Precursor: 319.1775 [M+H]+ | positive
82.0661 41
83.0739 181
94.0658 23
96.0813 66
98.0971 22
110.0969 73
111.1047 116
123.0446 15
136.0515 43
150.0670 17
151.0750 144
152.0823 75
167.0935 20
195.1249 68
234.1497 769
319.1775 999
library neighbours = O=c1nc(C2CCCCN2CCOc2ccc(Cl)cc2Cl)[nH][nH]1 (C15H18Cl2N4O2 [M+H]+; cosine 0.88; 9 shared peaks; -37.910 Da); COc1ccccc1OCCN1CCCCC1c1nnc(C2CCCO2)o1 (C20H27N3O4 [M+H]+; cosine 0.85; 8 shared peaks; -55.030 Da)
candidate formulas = C13H23FN4O4 (-0.3 ppm), C16H22N4O3 (+3.2 ppm), C14H24F2N4S (+3.9 ppm), C16H30O2S2 (+4.7 ppm), C13H26N4O3S (-7.3 ppm); 24 CHNOPSFCl formulas within 10 ppm
formula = C16H22N4O3
fragments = 234.1497 C14H20NO2+, 195.1249 C9H15N4O+, 152.0823 C7H10N3O+, 151.0750 C9H11O2+, 111.1047 C7H13N+, 110.0969 C7H12N+, 96.0813 C6H10N+, 83.0739 C5H9N+
smiles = COc1ccc(OCCN2CCCCC2c2nc(=O)[nH][nH]2)cc1
name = 5-{1-[2-(4-methoxyphenoxy)ethyl]piperidin-2-yl}-2,3-dihydro-1H-1,2,4-triazol-3-one
instrument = Bruker timsTOF Pro 2
collision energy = 20/40/60 eV combined
ccs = 174.1
